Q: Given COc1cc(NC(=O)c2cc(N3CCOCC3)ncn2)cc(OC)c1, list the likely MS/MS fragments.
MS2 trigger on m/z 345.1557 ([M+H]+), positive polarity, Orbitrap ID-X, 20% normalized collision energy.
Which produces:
137.0706 5
327.1449 11 C17H19N4O3+
345.1553 100 C17H21N4O4+
